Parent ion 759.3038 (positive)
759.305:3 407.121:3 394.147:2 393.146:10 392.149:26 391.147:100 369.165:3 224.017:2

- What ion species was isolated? [2M+Na]+
- Enter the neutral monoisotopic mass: 368.1570
- Chemical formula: C18H25FN2O3S
- Parent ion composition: C36H50F2N4NaO6S2+
- Instrument: Bruker timsTOF Pro 2
- Energy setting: stepped 20/40/60 eV
- CCS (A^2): 274.9
